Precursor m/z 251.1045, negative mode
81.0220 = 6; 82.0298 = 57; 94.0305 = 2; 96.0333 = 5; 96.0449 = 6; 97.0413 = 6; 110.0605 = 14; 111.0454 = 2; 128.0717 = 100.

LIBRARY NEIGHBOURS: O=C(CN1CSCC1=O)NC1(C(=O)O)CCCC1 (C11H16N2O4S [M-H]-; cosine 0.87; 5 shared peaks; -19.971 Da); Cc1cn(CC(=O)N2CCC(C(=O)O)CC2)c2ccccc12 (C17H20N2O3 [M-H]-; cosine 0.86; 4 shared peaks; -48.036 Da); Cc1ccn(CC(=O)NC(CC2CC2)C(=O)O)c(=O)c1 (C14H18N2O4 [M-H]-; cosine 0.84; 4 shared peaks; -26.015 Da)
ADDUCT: [M-H]-
NEUTRAL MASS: 252.1110
FORMULA: C12H16N2O4
PRECURSOR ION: C12H15N2O4-
SMILES: Cc1cc(CC(=O)NC2CCC(C(=O)O)C2)no1
INSTRUMENT: Bruker timsTOF Pro 2
COLLISION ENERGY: 60 eV
